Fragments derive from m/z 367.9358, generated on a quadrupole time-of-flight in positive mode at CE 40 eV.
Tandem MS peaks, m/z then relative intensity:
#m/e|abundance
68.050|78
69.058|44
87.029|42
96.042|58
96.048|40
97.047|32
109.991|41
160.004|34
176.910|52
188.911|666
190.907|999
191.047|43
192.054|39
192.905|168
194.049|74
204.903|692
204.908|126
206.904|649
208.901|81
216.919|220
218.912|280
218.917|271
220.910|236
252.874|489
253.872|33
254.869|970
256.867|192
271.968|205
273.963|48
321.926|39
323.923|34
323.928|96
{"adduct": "[M+H]+", "fragments": "252.874 C6H3BrClO2S+; 218.912 C6H4BrO2S+; 188.911 C6H3BrCl+; 69.058 C4H7N+; 68.050 C4H6N+", "formula": "C11H11BrClNO4S", "groups": "carboxylic acid, sulfonamide, benzene ring, pyrrolidine, aryl chloride, aryl bromide", "smiles": "O=C(O)C1CCN(S(=O)(=O)c2ccc(Br)cc2Cl)C1"}
